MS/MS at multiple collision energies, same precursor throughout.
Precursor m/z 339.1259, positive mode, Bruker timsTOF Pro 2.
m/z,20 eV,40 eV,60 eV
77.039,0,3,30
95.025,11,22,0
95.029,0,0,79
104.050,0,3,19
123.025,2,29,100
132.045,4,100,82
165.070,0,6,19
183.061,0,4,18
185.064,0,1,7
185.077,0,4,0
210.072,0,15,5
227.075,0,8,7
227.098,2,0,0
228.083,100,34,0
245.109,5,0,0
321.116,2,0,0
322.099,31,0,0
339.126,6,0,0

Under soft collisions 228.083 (C14H11FNO+) leads; under hard collisions 123.025 (C7H4FO+) leads.
Adduct: [M+H]+
Fragments: 322.099 C18H13FN3O2+; 228.083 C14H11FNO+; 210.072 C14H9FN+; 132.045 C8H6NO+; 123.025 C7H4FO+; 104.050 C7H6N+; 95.029 C6H4F+; 95.025 C4H3N2O+
Formula: C18H15FN4O2
Smiles: O=C(NCc1cccc(NC(=O)c2cccc(F)c2)c1)c1cn[nH]c1
